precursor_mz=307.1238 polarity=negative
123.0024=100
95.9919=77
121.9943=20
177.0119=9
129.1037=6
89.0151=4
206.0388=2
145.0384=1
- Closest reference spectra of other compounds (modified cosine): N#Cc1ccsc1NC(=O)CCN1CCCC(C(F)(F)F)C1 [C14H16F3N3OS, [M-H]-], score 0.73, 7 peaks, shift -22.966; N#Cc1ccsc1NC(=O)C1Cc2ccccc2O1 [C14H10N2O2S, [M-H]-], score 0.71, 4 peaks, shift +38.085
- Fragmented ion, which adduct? [M-H]-
- Neutral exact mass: 308.1307
- Possible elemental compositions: C14H20N4O2S (+1.2 ppm), C11H21FN4O3S (-2.5 ppm), C19H17FN2O (-4.6 ppm); 35 CHNOPSFCl formulas within 10 ppm
- what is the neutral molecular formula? C14H20N4O2S
- What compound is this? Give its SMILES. C(C(N)=O)N(CCC(=O)Nc1sccc1C#N)CC(C)C
- MS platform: Bruker timsTOF Pro 2
- Collision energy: 40 eV
- Collision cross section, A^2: 168.9
